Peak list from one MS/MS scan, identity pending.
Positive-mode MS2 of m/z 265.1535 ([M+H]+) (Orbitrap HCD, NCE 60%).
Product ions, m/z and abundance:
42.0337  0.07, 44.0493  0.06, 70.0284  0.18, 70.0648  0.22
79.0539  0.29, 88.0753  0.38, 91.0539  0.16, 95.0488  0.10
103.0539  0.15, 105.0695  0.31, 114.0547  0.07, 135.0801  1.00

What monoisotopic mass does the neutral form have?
264.1474
Which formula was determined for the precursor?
C14H21N2O3+
Annotate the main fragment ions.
135.0801 C9H11O+; 105.0695 C8H9+; 103.0539 C8H7+; 91.0539 C7H7+; 88.0753 C4H10NO+; 79.0539 C6H7+; 70.0648 C4H8N+; 70.0284 C3H4NO+
What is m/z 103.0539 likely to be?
C8H7+
What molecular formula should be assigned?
C14H20N2O3
Unsaturation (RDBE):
6
Can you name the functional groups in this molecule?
methoxy; urea; benzene ring; morpholine
Write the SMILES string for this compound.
COc1cc(C)cc(CNC(=O)N2CCOCC2)c1
